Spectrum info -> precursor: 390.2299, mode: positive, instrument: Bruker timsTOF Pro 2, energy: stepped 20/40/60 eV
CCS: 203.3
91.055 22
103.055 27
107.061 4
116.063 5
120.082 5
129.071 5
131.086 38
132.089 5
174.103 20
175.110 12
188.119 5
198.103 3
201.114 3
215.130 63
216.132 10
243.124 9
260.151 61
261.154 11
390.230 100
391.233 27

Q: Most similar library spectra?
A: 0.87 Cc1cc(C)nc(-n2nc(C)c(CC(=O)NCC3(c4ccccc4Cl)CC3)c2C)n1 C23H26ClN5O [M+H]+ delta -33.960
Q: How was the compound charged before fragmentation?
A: [M+H]+
Q: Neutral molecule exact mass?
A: 389.2216
Q: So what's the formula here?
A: C23H27N5O
Q: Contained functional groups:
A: amide, benzene ring, pyrazole, pyrimidine
Q: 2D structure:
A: Cc1cc(C)nc(-n2nc(C)c(CC(=O)NC3(c4ccccc4)CCC3)c2C)n1
